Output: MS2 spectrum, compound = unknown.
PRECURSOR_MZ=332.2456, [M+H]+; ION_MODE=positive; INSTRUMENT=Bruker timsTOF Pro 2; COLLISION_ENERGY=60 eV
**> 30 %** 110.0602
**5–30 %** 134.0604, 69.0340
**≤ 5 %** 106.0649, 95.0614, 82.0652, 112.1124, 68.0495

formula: C18H29N5O
smiles: Cc1nc(CN(C)CC2CCCN(C)C2c2cnn(C)c2)oc1C
